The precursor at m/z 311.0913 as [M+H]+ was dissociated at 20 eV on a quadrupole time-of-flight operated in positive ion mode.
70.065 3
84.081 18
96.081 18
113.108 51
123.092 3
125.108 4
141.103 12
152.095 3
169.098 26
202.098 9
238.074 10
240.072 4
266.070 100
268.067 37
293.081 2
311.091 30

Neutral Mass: 310.0833
Formula: C13H15ClN4O3
Fragments: 266.070 C12H13ClN3O2+; 238.074 C11H13ClN3O+; 202.098 C11H12N3O+; 141.103 C7H13N2O+; 125.108 C7H13N2+; 113.108 C6H13N2+; 96.081 C6H10N+; 84.081 C5H10N+
Neutral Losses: CH3NO (formamide (or NH3 + CO)) to 266.070
Smiles: NC1CCCCN(Cc2nc(-c3ccc(Cl)o3)no2)C1=O
